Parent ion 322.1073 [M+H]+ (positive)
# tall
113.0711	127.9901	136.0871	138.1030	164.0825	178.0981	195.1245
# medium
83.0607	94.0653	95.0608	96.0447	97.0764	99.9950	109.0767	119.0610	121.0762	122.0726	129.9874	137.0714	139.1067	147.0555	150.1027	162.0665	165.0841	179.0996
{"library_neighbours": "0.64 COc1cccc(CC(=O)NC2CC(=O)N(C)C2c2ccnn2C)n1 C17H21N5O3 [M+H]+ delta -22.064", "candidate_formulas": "C14H16ClN5O2 (+2.4 ppm), C13H16N5O3P (+3.0 ppm), C8H21Cl2N5O4 (+9.2 ppm); 61 CHNOPSFCl formulas within 10 ppm", "formula": "C14H16ClN5O2", "fragments": "195.1245 C9H15N4O+, 178.0981 C9H12N3O+, 164.0825 C8H10N3O+, 138.1030 C7H12N3+, 127.9901 C5H3ClNO+", "smiles": "CN1C(=O)CC(NC(=O)c2cc(Cl)c[nH]2)C1c1ccnn1C", "instrument": "Bruker timsTOF Pro 2", "collision_energy": "40 eV", "ccs": "181.5"}
